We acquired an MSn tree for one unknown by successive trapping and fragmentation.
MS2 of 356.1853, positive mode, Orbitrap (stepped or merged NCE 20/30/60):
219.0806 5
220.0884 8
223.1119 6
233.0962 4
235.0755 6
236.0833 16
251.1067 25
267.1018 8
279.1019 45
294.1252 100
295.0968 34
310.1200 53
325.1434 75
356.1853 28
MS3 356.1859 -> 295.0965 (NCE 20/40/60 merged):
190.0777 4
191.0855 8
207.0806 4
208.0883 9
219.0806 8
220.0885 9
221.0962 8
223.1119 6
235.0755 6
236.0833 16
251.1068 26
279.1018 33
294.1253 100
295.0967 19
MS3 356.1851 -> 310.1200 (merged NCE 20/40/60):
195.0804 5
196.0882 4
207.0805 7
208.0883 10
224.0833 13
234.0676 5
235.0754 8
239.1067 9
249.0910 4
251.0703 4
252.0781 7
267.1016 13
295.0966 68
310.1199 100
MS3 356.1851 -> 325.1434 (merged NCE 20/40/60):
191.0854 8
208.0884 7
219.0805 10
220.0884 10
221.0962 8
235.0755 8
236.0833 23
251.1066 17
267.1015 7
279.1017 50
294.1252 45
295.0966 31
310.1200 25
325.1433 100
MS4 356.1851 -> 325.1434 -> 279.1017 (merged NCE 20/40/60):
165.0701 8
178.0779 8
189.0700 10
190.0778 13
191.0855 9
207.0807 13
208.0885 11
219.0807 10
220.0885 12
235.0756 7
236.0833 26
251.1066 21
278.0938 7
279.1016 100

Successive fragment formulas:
C21H26NO4+ -(C3H11N)-> C18H15O4+
C21H26NO4+ -(C2H8N)-> C19H18O4+
C21H26NO4+ -(CH5N)-> C20H21O4+ -(C2H6O)-> C18H15O3+
ADDUCT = [M+H]+
FORMULA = C21H25NO4
CLASS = Alkaloids and derivatives > Aporphines
SMILES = COc1cc2c(cc1OC)-c1c(OC)c(OC)cc3c1C(C2)N(C)CC3
NAME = Glaucine
REPORTED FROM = Glaucium flavum, Berberis integerrima, Berberis nummularia, Liriodendron tulipifera, among others
